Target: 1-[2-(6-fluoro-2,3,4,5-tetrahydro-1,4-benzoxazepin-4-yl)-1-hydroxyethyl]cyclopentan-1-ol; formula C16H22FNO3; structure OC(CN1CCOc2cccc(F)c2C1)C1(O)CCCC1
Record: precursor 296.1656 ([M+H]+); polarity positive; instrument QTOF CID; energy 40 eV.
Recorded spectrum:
72.045 / 28 | 86.061 / 51 | 93.071 / 23
109.045 / 24 | 123.061 / 180 | 125.040 / 31
125.077 / 43 | 136.112 / 86 | 151.056 / 150
153.071 / 126 | 154.123 / 76 | 180.082 / 999
Collision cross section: 165.2
